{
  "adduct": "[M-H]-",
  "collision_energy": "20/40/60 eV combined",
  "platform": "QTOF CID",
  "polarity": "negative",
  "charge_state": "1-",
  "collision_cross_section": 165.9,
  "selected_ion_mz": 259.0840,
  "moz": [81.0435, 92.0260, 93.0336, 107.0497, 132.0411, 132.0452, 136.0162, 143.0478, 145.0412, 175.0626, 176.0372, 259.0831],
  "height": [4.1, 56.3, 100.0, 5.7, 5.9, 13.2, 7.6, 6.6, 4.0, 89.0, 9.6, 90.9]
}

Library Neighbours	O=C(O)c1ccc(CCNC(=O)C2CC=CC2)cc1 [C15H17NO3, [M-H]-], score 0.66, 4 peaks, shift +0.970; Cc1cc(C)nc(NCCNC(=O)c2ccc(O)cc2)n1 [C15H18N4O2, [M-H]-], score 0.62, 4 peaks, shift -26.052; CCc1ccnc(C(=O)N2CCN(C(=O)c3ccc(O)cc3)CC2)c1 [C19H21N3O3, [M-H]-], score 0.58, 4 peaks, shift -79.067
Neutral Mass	260.0909
Candidate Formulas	C12H12N4O3 (+1.3 ppm), C7H12F4N4O2 (+6.3 ppm), C12H12F4N2 (-9.2 ppm); 23 CHNOPSFCl formulas within 10 ppm
Formula	C12H12N4O3
Fragments	175.0626 C8H7N4O-, 107.0497 C7H7O-, 93.0336 C6H5O-, 92.0260 C4H2N3-
Groups	carboxylic acid; benzene ring
Smiles	O=C(O)c1cccc(OCc2nnnn2C2CC2)c1
Name	3-[(1-cyclopropyl-1H-1,2,3,4-tetrazol-5-yl)methoxy]benzoic acid
